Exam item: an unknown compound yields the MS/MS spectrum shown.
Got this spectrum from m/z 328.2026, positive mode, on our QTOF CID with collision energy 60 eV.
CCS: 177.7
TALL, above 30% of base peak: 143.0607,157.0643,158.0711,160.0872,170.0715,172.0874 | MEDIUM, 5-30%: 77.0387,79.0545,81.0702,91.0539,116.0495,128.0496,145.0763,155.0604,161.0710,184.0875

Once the [M+H]+ adduct is accounted for, M = 328.2026 - 1.0073 = 327.1953 Da.
Exam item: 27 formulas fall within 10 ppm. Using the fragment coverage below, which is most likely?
C10H27FN7O2P +1.6 ppm, 60%
C19H25N3O2 +2.0 ppm, 100%
C17H30NO3P -3.1 ppm, 47%
C16H26F5N -9.8 ppm, 52%
Most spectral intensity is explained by C19H25N3O2; it sits at +2.0 ppm with RDBE 9.
My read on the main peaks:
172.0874 C10H10N3+, loss of C9H16O2
170.0715 C10H8N3+, loss of C9H18O2
160.0872 C9H10N3+, loss of C10H16O2
158.0711 C9H8N3+, loss of C10H18O2
145.0763 C9H9N2+, loss of C10H17NO2
143.0607 C9H7N2+, loss of C10H19NO2
79.0545 C6H7+, loss of C13H19N3O2
Substructure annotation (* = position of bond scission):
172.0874 *CN(*)c1ncnc2cccc(C)c12
170.0715 *CN(*)c1ncnc2cccc(C)c12
160.0872 *N(*)c1ncnc2cccc(C)c12
158.0711 *N(*)c1ncnc2cccc(C)c12
With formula C19H25N3O2, the structure that explains the spectrum is Cc1cccc2ncnc(N3CCCC3C3COCCC3(C)O)c12.
